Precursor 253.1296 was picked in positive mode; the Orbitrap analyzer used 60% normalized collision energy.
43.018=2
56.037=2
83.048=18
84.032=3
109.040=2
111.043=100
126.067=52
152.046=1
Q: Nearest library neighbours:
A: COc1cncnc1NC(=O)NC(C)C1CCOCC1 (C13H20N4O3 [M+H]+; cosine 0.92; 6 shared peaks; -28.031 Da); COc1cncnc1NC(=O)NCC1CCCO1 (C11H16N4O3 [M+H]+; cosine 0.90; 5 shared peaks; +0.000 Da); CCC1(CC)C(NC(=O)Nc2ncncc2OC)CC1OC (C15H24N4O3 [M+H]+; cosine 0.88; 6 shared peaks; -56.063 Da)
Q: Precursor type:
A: [M+H]+
Q: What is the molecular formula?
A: C11H16N4O3
Q: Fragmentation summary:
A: 126.067 C5H8N3O+, 84.032 C3H4N2O+, 83.048 C3H5N3+
Q: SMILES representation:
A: COc1cncnc1NC(=O)NC1(C)CCOC1
